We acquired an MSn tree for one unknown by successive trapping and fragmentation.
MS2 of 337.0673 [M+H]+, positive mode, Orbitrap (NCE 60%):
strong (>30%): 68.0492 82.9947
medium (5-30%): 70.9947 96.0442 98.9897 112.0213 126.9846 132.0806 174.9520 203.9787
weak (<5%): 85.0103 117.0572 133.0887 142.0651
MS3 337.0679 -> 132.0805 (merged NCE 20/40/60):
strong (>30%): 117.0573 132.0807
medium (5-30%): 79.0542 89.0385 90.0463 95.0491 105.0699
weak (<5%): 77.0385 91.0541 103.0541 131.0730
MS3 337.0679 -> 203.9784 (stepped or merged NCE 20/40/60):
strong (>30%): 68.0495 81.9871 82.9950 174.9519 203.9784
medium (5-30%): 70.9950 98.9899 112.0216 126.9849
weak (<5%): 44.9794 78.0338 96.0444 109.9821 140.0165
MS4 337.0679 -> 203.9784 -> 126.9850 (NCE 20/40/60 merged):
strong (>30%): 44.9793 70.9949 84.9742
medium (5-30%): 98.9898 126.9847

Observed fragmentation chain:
C15H17N2O3S2+ -(C6H7NO3S2)-> C9H10N+
C15H17N2O3S2+ -(C9H11N)-> C6H6NO3S2+
1. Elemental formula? C15H16N2O3S2
2. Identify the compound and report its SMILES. N(C)S(=O)(=O)c1csc(C(=O)N2CCc3cccc(C)c32)c1
